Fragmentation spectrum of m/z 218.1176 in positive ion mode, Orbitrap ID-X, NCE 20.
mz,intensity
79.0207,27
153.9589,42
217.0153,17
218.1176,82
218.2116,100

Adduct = [M+H-H2O]+
Candidate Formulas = C13H17NO3 (+0.2 ppm), C11H19F2NS (+1.1 ppm), C10H18FNO4 (-4.7 ppm); 6 CHNOPSFCl formulas within 5 ppm
Formula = C13H17NO3
